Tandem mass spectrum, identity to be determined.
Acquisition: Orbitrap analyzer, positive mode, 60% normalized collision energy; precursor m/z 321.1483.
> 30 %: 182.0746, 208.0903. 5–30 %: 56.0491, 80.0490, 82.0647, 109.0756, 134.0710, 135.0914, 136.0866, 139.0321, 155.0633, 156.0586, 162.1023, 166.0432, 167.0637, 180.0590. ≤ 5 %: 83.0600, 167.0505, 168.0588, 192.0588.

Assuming [M+H]+, subtracting the adduct gives 321.1483 - 1.0073 = 320.1410 Da for the neutral.
22 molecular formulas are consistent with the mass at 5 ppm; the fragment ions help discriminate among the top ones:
C13H21F5O3 -0.2 ppm, 58%
C11H18F2N6O3 +0.6 ppm, 87%
C14H20N6OS -2.8 ppm, 100%
C9H23F2N4O4P -4.6 ppm, 62%
For C14H20N6OS, m/z 167.0637 corresponds to C8H11N2S+; C11H18F2N6O3 offers no such fragment.
Best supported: C14H20N6OS, mass error -2.8 ppm, RDBE 8.
Explaining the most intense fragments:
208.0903 C10H14N3S+, loss of C4H7N3O
182.0746 C8H12N3S+, loss of C6H9N3O
167.0637 C8H11N2S+, loss of C6H10N4O
166.0432 C7H8N3S+, loss of C7H13N3O
139.0321 C6H7N2S+, loss of C8H14N4O
136.0866 C7H10N3+, loss of C7H11N3OS
82.0647 C5H8N+, loss of C9H13N5OS
Assign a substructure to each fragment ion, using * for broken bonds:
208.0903 *CCN(CC*)c1nc(SC)ncc1C
139.0321 *c1nc(SC)ncc1C
Result: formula C14H20N6OS, SMILES CSc1ncc(C)c(N2CCN(Cc3noc(C)n3)CC2)n1
